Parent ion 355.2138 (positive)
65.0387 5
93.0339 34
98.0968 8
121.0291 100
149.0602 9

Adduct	[M+H]+
Formula	C20H26N4O2
Fragments	149.0602 C9H9O2+; 121.0291 C7H5O2+; 98.0968 C6H12N+; 93.0339 C6H5O+; 65.0387 C5H5+
Smiles	CCOc1ccc(C(=O)N(Cc2cncnc2)C2CCCNCC2)cc1
Name	N-(azepan-4-yl)-4-ethoxy-N-[(pyrimidin-5-yl)methyl]benzamide
Instrument	Bruker timsTOF Pro 2
Collision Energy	60 eV
Ccs	193.3
